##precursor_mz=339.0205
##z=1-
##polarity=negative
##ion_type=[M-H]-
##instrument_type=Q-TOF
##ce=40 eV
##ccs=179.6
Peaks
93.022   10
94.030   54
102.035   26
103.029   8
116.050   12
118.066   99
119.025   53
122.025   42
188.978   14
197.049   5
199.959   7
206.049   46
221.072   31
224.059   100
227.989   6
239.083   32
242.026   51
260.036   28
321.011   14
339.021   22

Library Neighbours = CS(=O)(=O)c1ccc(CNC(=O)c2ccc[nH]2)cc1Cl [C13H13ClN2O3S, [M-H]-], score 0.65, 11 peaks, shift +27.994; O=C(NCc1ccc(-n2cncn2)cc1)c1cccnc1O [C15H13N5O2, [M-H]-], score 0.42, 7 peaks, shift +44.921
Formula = C14H13ClN2O4S
Fragments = 321.011 C14H10ClN2O3S-; 224.059 C13H8N2O2-; 188.978 C7H6ClO2S-; 122.025 C6H4NO2-; 119.025 C6H3N2O-; 103.029 C6H3N2-; 102.035 C7H4N-; 94.030 C5H4NO-
Smiles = CS(=O)(=O)c1ccc(CNC(=O)c2ncccc2O)cc1Cl
